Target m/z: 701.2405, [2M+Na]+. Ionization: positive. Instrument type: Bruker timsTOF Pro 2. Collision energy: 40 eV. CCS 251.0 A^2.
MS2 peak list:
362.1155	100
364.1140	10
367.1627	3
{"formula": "C15H21N3O4S", "precursor_ion": "C30H42N6NaO8S2+"}
